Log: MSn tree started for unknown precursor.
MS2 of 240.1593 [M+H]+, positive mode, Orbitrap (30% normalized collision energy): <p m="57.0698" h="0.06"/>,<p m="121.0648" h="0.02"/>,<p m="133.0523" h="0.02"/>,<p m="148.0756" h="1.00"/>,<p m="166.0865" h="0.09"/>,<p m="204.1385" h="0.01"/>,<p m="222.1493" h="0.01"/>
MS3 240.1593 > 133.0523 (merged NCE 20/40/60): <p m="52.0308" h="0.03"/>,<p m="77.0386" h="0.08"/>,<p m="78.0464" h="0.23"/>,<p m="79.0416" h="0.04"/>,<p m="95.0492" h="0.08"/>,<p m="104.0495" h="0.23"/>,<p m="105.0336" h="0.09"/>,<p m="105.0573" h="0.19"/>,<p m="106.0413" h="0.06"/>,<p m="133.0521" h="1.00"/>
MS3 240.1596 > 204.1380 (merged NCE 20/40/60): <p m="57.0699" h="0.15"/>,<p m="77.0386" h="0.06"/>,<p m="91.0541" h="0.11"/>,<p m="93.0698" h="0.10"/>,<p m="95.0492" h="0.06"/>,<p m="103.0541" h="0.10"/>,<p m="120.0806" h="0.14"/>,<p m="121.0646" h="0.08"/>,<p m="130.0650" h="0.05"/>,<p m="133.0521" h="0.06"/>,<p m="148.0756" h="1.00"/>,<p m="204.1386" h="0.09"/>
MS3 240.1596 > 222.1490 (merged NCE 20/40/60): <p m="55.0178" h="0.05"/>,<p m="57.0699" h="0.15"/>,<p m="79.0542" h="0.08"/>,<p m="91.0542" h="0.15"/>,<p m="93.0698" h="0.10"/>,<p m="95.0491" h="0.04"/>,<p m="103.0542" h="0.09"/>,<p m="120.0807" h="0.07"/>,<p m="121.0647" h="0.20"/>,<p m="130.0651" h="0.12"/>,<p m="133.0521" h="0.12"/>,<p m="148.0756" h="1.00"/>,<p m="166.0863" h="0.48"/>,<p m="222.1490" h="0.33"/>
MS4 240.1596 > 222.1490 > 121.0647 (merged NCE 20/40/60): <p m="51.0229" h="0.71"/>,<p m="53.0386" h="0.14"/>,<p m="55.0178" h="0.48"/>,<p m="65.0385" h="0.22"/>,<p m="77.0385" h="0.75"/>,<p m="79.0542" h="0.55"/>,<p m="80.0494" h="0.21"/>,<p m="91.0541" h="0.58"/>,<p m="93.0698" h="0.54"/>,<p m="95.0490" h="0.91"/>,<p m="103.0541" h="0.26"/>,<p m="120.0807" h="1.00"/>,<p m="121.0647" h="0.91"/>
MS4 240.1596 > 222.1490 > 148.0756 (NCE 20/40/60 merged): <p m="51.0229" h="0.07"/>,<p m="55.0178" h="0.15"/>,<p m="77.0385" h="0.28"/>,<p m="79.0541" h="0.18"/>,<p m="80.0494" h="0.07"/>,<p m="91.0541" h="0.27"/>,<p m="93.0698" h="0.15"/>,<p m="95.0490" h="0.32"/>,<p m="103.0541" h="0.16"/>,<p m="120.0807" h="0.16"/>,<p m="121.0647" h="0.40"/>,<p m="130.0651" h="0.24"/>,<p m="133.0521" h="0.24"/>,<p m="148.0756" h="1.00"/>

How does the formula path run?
C13H22NO3+ -(C5H15O2)-> C8H7NO+
C13H22NO3+ -(H4O2)-> C13H18NO+
C13H22NO3+ -(H2O)-> C13H20NO2+ -(C5H11NO)-> C8H9O+
C13H22NO3+ -(H2O)-> C13H20NO2+ -(C4H10O)-> C9H10NO+
1. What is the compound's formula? C13H21NO3
2. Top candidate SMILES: CC(C)(C)NCC(O)c1ccc(O)c(CO)c1
3. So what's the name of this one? Salbutamol
